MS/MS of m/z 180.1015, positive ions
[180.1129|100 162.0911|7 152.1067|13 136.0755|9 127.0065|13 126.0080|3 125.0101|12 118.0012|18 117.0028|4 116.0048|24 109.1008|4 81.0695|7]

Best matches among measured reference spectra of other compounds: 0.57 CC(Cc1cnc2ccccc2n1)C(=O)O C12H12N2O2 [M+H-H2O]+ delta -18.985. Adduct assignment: [M+H-H2O]+. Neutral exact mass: 197.1052. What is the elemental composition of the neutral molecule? C10H15NO3. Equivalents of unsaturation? 4. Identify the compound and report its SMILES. O=C1CC(C(=O)O)C2CCCCC2N1. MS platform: Orbitrap ID-X. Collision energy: NCE 20.
